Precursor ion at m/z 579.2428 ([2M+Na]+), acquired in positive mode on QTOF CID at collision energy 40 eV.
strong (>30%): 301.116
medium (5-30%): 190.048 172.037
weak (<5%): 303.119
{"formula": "C14H18N2O4", "fragments": "301.116 C14H18N2NaO4+, 172.037 C8H7NNaO2+", "name": "3-cyclopropyl-2-[2-(4-methyl-2-oxo-1,2-dihydropyridin-1-yl)acetamido]propanoic acid", "smiles": "Cc1ccn(CC(=O)NC(CC2CC2)C(=O)O)c(=O)c1"}
